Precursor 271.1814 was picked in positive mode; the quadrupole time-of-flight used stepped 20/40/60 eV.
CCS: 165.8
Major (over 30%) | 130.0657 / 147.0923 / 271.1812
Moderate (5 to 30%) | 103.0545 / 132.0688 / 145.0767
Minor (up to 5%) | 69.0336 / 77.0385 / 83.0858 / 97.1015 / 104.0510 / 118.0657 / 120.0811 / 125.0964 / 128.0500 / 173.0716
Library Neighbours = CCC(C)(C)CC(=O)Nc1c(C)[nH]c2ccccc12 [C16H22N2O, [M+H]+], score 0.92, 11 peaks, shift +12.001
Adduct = [M+H]+
Candidate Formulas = C17H22N2O (+3.4 ppm), C7H23FN8S (-3.4 ppm), C11H24F2N2O3 (-5.1 ppm), C14H26N2OS (-9.1 ppm); 11 CHNOPSFCl formulas within 10 ppm
Formula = C17H22N2O
Fragments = 147.0923 C9H11N2+; 145.0767 C9H9N2+; 132.0688 C8H8N2+; 130.0657 C9H8N+; 104.0510 C7H6N+; 83.0858 C6H11+; 77.0385 C6H5+
Groups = amide; benzene ring; indole
Smiles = C=CCC(C)(C)CC(=O)Nc1c(C)[nH]c2ccccc12
